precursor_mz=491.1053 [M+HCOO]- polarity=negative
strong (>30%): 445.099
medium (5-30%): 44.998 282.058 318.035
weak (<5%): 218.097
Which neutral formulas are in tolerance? C22H23ClN2O4S (+0.9 ppm), C23H19ClN6S (-2.1 ppm), C14H20FN8O4PS (+4.7 ppm), C18H23ClN2O9 (-4.7 ppm); 166 CHNOPSFCl formulas within 5 ppm. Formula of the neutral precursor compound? C22H23ClN2O4S. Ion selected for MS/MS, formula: C23H24ClN2O6S-. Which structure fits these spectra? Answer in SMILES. O=C(Cn1cc(S(=O)(=O)Cc2ccccc2Cl)c2ccccc21)NCC1CCCO1. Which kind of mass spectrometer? Orbitrap ID-X. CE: NCE 20%.
